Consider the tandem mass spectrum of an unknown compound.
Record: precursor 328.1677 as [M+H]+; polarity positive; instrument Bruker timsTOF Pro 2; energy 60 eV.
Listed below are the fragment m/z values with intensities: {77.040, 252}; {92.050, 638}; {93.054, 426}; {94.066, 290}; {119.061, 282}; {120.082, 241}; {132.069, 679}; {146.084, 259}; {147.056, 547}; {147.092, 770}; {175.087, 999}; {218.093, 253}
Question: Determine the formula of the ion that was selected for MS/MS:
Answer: C15H23FN3O4+
Question: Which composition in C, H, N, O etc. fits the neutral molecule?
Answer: C15H22FN3O4
Question: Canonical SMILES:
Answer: CCOC(=O)c1[nH]c(C2CCN(C(=O)OCCF)CC2)nc1C
